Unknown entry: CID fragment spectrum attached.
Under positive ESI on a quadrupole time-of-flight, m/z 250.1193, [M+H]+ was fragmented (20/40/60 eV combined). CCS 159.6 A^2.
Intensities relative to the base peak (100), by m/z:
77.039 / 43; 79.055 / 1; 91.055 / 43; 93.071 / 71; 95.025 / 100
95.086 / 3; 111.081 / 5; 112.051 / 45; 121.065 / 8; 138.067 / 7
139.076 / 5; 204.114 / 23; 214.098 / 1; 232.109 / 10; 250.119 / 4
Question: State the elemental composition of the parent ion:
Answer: C12H16N3O3+
Question: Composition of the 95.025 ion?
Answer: C4H3N2O+
Question: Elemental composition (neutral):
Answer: C12H15N3O3
Question: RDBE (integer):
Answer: 7
Question: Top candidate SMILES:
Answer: O=C(NC1CC2CC(C(=O)O)CC21)c1ccn[nH]1
